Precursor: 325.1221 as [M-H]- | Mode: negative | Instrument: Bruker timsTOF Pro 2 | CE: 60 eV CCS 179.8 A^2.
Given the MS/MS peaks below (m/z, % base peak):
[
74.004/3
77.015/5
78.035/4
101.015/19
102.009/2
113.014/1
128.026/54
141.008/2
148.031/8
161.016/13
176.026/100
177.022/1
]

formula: C16H15FN6O
smiles: CC(C)n1nnnc1-c1ccc(NC(=O)c2ccncc2)cc1F
name: N-{3-fluoro-4-[1-(propan-2-yl)-1H-1,2,3,4-tetrazol-5-yl]phenyl}pyridine-4-carboxamide
